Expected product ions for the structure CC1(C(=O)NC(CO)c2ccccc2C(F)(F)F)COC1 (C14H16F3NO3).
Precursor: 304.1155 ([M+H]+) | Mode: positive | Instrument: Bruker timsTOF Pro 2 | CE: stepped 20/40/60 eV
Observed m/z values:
strong (>30%): 304.117 141.052 116.072 91.055
medium (5-30%): 256.095 214.087 148.057 99.045 257.084 169.047 101.039 286.106
Ion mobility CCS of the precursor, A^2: 161.9
